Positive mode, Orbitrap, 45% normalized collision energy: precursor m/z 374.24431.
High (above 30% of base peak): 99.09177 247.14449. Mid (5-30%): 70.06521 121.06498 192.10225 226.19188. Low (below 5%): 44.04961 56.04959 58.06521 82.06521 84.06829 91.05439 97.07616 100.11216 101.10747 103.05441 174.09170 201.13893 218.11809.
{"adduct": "[M+H]+", "formula": "C21H31N3O3", "smiles": "O=C(CN1CCN(C(=O)C(O)Cc2ccccc2)CC1)N1CCCCCC1"}
